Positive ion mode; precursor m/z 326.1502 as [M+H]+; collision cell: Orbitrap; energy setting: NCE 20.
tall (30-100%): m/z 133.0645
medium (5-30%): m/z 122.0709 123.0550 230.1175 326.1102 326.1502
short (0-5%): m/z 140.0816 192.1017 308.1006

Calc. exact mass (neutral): 325.1426
Formula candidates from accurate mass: C18H19N3O3 (+0.9 ppm), C11H19N9OS (-1.2 ppm), C14H23F3NO2P (+3.3 ppm), C16H24NO4P (-4.2 ppm); 20 CHNOPSFCl formulas within 5 ppm
Proposed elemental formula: C18H19N3O3
Main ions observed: 230.1175 C14H16NO2+, 133.0645 C9H9O+, 123.0550 C6H7N2O+, 122.0709 C6H8N3+
